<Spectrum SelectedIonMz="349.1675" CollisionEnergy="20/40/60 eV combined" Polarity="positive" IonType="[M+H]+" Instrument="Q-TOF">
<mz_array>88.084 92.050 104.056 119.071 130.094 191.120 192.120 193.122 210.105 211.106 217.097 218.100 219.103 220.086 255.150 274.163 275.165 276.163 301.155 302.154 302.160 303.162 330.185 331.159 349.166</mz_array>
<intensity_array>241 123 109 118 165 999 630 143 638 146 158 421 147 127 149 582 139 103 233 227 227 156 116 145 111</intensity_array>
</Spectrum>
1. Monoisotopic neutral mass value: 348.1586
2. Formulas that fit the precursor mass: C20H20N4O2 (+4.6 ppm), C18H30Cl2O2 (-5.9 ppm), C17H24ClF3N2 (+6.4 ppm), C9H22F2N6O6 (+9.6 ppm); 59 CHNOPSFCl formulas within 10 ppm
3. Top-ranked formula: C20H20N4O2
4. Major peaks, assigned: 303.162 C19H19N4+; 302.154 C19H18N4+; 217.097 C12H13N2O2+; 210.105 C13H12N3+; 191.120 C11H15N2O+
5. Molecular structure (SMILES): O=C1CCCCC(C(=O)Nc2ccccc2-c2nc3ccccc3[nH]2)N1
6. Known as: N-[2-(1H-1,3-benzodiazol-2-yl)phenyl]-7-oxoazepane-2-carboxamide
